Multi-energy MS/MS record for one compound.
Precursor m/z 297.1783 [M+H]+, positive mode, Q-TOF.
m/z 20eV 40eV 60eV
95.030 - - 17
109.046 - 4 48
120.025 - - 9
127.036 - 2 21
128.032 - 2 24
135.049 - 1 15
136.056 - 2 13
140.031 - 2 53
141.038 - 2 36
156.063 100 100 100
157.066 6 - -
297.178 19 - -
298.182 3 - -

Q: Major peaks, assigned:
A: 156.063 C8H8F2N+; 141.038 C7H5F2N+; 140.031 C7H4F2N+; 136.056 C8H7FN+; 128.032 C6H4F2N+; 127.036 C7H5F2+
Q: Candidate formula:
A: C16H22F2N2O
Q: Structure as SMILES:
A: CN(CC(=O)NC1CCCCCC1)c1c(F)cccc1F
